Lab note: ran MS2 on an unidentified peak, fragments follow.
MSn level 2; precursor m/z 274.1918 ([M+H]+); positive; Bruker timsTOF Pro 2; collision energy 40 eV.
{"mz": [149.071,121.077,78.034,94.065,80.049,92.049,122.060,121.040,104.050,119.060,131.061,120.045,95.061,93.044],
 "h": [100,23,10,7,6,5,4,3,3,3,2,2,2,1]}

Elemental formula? C16H23N3O. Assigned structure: CN(C)c1ncccc1C(=O)N1CC2CCCCC2C1.
